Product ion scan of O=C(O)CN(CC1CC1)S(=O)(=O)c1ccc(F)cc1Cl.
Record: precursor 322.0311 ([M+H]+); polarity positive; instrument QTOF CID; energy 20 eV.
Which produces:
192.952 0.17 (C6H3ClFO2S+)
221.979 1.00 (C7H6ClFNO2S+)
267.985 0.14 (C8H8ClFNO4S+)
Ion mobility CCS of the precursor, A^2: 162.9
